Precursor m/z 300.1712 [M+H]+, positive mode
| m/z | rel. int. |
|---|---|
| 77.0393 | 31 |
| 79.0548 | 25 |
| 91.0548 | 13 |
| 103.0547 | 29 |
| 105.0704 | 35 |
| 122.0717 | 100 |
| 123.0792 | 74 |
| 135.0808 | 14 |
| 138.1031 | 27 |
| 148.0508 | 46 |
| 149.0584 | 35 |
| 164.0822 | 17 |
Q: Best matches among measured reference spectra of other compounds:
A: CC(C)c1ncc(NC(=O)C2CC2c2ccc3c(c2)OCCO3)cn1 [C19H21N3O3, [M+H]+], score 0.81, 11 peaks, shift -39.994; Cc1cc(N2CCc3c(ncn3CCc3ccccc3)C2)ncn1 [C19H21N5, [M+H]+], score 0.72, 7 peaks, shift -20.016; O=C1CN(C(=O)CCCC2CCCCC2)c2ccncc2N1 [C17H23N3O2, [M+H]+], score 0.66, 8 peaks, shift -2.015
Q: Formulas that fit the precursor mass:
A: C17H21N3O2 (+1.8 ppm), C10H18FN9O (+7.0 ppm), C12H27FNO4P (-7.5 ppm), C13H27ClFNO3 (-8.1 ppm); 23 CHNOPSFCl formulas within 10 ppm
Q: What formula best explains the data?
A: C17H21N3O2
Q: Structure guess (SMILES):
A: C(C)(C(=O)Nc1cnc(C(C)C)nc1)c1cccc(OC)c1
Q: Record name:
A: 2-(3-methoxyphenyl)-N-[2-(propan-2-yl)pyrimidin-5-yl]propanamide
Q: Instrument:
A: Bruker timsTOF Pro 2
Q: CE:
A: 60 eV
Q: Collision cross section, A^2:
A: 180.6
